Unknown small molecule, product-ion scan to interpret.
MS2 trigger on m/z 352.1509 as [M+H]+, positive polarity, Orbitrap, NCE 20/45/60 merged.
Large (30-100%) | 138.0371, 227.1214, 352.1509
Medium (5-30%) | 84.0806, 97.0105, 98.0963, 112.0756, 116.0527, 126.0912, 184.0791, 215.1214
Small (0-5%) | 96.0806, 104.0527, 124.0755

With [M+H]+ as the ion type, we get M = 352.1509 - 1.0073 = 351.1436.
33 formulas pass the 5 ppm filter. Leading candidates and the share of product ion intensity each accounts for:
C17H25N3OS2 -0.8 ppm, 100%
C14H23F2N3O3S +2.3 ppm, 100%
C19H26ClNOS +3.6 ppm, 69%
C14H26FN3O2S2 -4.1 ppm, 100%
Result: C17H25N3OS2 (-0.8 ppm, RDBE 7). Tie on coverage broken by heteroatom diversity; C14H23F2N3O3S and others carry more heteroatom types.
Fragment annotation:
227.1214 C11H19N2OS+, loss of C6H7NS
215.1214 C10H19N2OS+, loss of C7H7NS
184.0791 C9H14NOS+, loss of C8H12N2S
138.0371 C7H8NS+, loss of C10H18N2OS
126.0912 C7H12NO+, loss of C10H14N2S2
Q: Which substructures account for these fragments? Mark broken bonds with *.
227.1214 *CN1CCCC(C(=O)N2CCSCC2)C1
215.1214 *N1CCCC(C(=O)N2CCSCC2)C1
138.0371 *Cc1nc2c(s1)CCC2
126.0912 *CN1CCCC(C(*)=O)C1
Pretty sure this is O=C(C1CCCN(Cc2nc3c(s2)CCC3)C1)N1CCSCC1 - formula checks out as C17H25N3OS2.
